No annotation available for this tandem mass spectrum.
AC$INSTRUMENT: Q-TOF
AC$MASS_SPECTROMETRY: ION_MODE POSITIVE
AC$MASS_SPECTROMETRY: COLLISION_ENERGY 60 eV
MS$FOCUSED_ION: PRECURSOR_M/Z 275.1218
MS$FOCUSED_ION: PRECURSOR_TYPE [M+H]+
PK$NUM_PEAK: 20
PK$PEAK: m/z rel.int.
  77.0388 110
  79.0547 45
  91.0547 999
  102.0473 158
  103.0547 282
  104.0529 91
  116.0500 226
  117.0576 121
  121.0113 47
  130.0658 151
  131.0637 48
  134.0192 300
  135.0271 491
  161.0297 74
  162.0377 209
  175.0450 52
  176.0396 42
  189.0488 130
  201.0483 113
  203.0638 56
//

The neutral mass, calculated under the [M+H]+ assumption, is 275.1218 - 1.0073 = 274.1145 Da.
Accurate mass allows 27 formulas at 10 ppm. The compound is C15H18N2OS (+2.0 ppm, 8 rings plus double bonds).
Here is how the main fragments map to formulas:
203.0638 C11H11N2S+, loss of C4H8O
201.0483 C11H9N2S+, loss of C4H10O
189.0488 C10H9N2S+, loss of C5H10O
162.0377 C9H8NS+, loss of C6H11NO
161.0297 C9H7NS+, loss of C6H12NO
79.0547 C6H7+, loss of C9H12N2OS
77.0388 C6H5+, loss of C9H14N2OS; phenyl
Fragments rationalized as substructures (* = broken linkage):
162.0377 *c1ncc(-c2ccccc2)s1
161.0297 *c1ncc(-c2ccccc2)s1
79.0547 *c1ccccc1
77.0388 *c1ccccc1
All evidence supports C15H18N2OS with the connectivity OC1CCCN(c2ncc(-c3ccccc3)s2)CC1.
Mirror-image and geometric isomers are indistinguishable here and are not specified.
